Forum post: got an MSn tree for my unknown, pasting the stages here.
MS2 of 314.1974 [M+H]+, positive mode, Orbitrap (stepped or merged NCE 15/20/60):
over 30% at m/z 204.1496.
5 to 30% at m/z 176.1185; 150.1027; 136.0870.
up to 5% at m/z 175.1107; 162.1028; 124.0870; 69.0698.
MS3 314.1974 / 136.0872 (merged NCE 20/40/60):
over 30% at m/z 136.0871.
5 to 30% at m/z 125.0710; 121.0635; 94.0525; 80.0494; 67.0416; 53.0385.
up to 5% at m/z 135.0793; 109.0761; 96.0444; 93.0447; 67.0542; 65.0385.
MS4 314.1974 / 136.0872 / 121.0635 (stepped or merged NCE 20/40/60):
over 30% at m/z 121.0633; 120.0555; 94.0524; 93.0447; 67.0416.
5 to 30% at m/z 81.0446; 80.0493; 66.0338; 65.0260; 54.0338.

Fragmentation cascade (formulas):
C17H24N5O+, minus C10H14N2O gives C7H10N3+, minus CH3 gives C6H7N3+
{"formula": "C17H23N5O", "smiles": "CCc1cnc(N2CCC(COc3ccc(C)nn3)CC2)nc1"}
